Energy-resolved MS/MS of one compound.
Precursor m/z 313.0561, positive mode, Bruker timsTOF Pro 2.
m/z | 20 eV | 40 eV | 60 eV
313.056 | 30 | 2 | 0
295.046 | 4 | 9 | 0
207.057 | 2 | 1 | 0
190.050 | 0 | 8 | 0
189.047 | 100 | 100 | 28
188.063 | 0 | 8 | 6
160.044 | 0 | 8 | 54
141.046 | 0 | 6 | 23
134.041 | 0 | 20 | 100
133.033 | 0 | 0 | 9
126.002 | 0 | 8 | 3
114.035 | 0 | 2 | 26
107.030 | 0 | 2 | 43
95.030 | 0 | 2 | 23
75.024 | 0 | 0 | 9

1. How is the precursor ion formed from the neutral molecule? [M+H]+
2. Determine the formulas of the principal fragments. 189.047 C10H6FN2O+; 160.044 C9H5FN2+; 95.030 C6H4F+
3. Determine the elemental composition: C15H9FN4OS
4. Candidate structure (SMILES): N#Cc1ccsc1NC(=O)c1ccn(-c2ccccc2F)n1
5. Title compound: N-(3-cyanothiophen-2-yl)-1-(2-fluorophenyl)-1H-pyrazole-3-carboxamide
